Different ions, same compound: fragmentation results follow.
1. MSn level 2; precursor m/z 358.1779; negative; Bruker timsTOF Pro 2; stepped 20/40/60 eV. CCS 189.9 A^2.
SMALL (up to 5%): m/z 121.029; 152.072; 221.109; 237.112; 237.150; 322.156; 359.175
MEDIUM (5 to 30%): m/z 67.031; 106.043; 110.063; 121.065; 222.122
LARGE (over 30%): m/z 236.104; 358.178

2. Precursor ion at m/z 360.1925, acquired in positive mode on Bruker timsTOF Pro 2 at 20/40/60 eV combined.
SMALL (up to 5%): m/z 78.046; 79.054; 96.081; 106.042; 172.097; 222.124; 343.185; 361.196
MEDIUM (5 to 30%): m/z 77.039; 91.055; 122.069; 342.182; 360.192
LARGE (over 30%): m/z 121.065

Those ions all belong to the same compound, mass 359.1852 from 358.1779 as [M-H]-; 359.1852 from 360.1925 as [M+H]+.
Formula: C19H25N3O4
Fragments: from the [M+H]+ precursor, 342.182 C19H24N3O3+, 172.097 C8H14NO3+, 121.065 C8H9O+, 91.055 C7H7+, 77.039 C6H5+
Smiles: COc1cccc(COCC(=O)NC2CC(Cn3cccn3)CC2O)c1
